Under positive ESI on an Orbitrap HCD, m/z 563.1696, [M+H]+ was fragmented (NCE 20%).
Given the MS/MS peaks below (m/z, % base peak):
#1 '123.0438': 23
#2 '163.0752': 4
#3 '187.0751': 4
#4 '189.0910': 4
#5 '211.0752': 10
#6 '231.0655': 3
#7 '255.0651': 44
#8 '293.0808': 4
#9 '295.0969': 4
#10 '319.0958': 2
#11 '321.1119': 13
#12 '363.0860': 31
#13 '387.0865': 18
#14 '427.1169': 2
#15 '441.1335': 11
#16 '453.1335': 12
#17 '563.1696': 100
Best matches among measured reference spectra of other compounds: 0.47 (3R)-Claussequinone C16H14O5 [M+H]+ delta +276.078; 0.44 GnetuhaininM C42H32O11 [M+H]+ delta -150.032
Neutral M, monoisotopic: 562.1628
Formula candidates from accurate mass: C34H26O8 (-0.8 ppm), C18H34N4O12S2 (+1.5 ppm), C19H25ClF6N8O3 (-3.4 ppm), C13H31F4N10O4PS2 (-3.9 ppm), C28H24F2N6O3S (+4.4 ppm); 354 CHNOPSFCl formulas within 5 ppm
Best-fit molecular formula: C34H26O8
Give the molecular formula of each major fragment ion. 453.1335 C28H21O6+, 441.1335 C27H21O6+, 387.0865 C23H15O6+, 363.0860 C21H15O6+, 321.1119 C20H17O4+, 255.0651 C15H11O4+, 211.0752 C14H11O2+, 123.0438 C7H7O2+
Class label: 2-arylbenzofuran flavonoids
Classification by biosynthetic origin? Shikimates and Phenylpropanoids > Isoflavonoids > 2-arylbenzofurans
Output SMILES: CC1=CC2c3c(O)cc(-c4cc5ccc(O)cc5o4)cc3OC3(c4ccc(O)cc4O)Oc4cc(O)ccc4C(C1)C23
Identified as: Albanol A
Identify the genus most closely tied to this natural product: Morus
